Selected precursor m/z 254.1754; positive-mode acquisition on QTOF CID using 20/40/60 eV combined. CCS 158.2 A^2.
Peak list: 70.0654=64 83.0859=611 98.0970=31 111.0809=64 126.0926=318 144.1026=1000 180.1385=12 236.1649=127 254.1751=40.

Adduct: [M+H]+
Formula: C14H23NO3
Smiles: CC(CN(C(=O)C1CCCCC1)C1CC1)C(=O)O
Name: 3-(1-cyclohexyl-N-cyclopropylformamido)-2-methylpropanoic acid
